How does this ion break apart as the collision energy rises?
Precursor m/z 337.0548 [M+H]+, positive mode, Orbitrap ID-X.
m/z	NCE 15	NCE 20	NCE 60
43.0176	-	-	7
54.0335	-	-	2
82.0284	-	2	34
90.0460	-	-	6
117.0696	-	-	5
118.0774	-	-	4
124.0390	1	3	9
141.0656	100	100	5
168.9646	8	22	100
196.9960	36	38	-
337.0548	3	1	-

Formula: C15H17BrN2O2
Smiles: Cc1noc(C)c1C(=O)NC(C)(C)c1ccccc1Br
